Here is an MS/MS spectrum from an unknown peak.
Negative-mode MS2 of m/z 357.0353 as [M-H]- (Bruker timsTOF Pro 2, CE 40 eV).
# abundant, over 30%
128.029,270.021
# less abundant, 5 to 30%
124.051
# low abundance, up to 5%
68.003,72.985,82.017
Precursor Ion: C14H15Cl2N4OS-
Formula: C14H16Cl2N4OS
Smiles: CCc1nnc(NC(=O)CN(C)Cc2ccc(Cl)cc2Cl)s1
